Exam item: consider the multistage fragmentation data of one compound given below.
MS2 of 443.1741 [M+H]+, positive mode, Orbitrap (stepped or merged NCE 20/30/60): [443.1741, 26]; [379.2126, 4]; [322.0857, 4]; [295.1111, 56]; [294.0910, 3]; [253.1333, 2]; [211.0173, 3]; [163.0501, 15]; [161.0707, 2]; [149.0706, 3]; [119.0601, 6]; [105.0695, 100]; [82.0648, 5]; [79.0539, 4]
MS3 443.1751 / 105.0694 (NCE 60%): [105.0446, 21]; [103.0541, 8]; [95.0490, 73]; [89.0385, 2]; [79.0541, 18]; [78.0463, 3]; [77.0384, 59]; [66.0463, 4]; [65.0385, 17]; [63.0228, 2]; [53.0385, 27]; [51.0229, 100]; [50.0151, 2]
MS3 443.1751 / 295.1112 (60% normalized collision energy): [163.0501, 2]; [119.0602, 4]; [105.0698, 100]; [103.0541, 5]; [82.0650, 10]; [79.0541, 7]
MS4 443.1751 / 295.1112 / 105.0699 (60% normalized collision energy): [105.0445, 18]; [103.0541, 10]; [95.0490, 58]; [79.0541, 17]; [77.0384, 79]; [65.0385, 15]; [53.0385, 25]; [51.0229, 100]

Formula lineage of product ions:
C22H27N4O4S+, minus C14H18N4O4S gives C8H9+
C22H27N4O4S+, minus C8H8N2O gives C14H19N2O3S+, minus C6H10N2O3S gives C8H9+
Q: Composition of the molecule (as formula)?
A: C22H26N4O4S
Q: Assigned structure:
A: Cc1cccc(CNC(=O)C2CCN(S(=O)(=O)c3ccc(-c4cc(C)[nH]n4)o3)CC2)c1
Q: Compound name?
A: 1-{[5-(3-METHYL-1H-PYRAZOL-5-YL)FURAN-2-YL]SULFONYL}-N-[(3-METHYLPHENYL)METHYL]PIPERIDINE-4-CARBOXAMIDE
